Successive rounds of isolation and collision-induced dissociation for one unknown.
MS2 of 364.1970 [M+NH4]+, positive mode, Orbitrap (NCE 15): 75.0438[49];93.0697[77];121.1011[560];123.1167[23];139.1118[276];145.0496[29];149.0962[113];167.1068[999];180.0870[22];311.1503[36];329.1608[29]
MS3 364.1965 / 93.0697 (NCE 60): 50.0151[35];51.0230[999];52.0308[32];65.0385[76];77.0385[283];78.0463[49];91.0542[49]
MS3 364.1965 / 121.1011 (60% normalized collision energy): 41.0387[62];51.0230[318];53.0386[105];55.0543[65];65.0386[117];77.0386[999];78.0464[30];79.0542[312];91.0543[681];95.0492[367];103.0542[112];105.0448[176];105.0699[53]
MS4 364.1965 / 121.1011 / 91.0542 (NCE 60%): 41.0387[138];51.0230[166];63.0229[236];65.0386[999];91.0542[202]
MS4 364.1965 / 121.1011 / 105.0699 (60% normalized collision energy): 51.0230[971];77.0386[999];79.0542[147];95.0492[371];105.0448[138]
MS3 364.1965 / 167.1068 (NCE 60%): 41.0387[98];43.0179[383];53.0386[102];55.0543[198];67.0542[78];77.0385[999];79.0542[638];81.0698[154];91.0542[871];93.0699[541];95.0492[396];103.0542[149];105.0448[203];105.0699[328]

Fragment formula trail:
C16H30NO8+, minus C9H21NO8 gives C7H9+
C16H30NO8+, minus C7H17NO8 gives C9H13+, minus C2H6 gives C7H7+
C16H30NO8+, minus C7H17NO8 gives C9H13+, minus CH4 gives C8H9+
C16H30NO8+, minus C6H15NO6 gives C10H15O2+
{"formula": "C16H26O8", "np_class": "Terpenoids; Monoterpenoids; Acyclic monoterpenoids", "smiles": "CC(=CCO)CCC=C(C)C(=O)OC1OC(CO)C(O)C(O)C1O", "name": "[(2S,3R,4S,5S,6R)-3,4,5-trihydroxy-6-(hydroxymethyl)oxan-2-yl] (2E,6E)-8-hydroxy-2,6-dimethylocta-2,6-dienoate"}
